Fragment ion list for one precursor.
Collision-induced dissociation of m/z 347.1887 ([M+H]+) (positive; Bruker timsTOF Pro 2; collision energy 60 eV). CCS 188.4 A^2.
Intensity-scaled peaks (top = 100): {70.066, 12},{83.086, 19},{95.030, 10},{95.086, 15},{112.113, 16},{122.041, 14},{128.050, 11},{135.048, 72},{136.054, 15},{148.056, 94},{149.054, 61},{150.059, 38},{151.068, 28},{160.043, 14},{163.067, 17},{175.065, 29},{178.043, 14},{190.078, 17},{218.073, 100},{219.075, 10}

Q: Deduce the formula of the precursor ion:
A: C18H24FN4O2+
Q: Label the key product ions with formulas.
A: 218.073 C11H9FN3O+; 190.078 C10H9FN3+; 163.067 C9H8FN2+; 112.113 C7H14N+; 83.086 C6H11+
Q: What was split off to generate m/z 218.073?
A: C7H15NO
Q: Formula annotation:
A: C18H23FN4O2
Q: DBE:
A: 9
Q: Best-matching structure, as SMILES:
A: Cc1cc(NC(=O)N2CCCC(C)(O)CC2)nn1-c1cccc(F)c1
